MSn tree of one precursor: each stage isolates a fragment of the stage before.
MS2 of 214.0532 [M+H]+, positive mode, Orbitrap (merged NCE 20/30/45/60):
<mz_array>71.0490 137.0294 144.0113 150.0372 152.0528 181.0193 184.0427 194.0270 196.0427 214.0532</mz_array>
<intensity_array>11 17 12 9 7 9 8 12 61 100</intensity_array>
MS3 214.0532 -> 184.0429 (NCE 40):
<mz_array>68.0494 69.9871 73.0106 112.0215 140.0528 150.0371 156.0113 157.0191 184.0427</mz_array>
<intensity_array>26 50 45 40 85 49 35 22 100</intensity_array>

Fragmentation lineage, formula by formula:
C9H12NO3S+ -(CH2O)-> C8H10NO2S+
Candidate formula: C9H11NO3S
Structure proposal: Cc1nc(C2CCCO2)sc1C(=O)O
